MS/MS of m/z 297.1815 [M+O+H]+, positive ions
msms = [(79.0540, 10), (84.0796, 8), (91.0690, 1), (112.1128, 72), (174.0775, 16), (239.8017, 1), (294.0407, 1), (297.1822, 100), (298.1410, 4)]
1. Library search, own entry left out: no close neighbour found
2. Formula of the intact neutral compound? C15H24N2O3
3. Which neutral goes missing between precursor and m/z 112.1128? C8H11NO4
4. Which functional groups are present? carboxylic acid; amide; tertiary amine; pyrrolidine
5. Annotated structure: CCN1CCCC1CN(C)C(=O)C1(C(=O)O)CC=CC1
6. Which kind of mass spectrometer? Bruker timsTOF Pro 2
7. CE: 20/40/60 eV combined
8. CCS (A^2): 164.8
